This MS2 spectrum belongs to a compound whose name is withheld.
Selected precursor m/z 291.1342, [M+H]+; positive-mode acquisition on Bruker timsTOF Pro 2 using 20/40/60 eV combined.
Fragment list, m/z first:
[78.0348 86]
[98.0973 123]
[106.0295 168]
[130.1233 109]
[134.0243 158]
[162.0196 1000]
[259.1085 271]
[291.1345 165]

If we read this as [M+H]+, the neutral should be 291.1342 - 1.0073 = 290.1269 Da.
Candidates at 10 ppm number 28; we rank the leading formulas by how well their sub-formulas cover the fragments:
C15H18N2O4 +0.9 ppm, 100%
C8H18N8O2S -1.4 ppm, 92%
C13H20F2N2OS +1.7 ppm, 92%
C10H19ClN6O2 +3.9 ppm, 83%
C7H20ClFN6O3 -0.1 ppm, 72%
Selected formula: C15H18N2O4 (error +0.9 ppm, RDBE 8).
The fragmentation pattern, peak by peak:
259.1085 C14H15N2O3+, loss of methanol (CH4O)
162.0196 C8H4NO3+, loss of C7H15NO
134.0243 C7H4NO2+, loss of C8H15NO2
130.1233 C7H16NO+, loss of C8H3NO3
106.0295 C6H4NO+, loss of C9H15NO3
98.0973 C6H12N+, loss of C9H7NO4
78.0348 C5H4N+, loss of C10H15NO4
Output: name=5-(4-methoxyazepane-1-carbonyl)-2,3-dihydro-1,3-benzoxazol-2-one; formula=C15H18N2O4; smiles=COC1CCCN(C(=O)c2ccc3oc(=O)[nH]c3c2)CC1
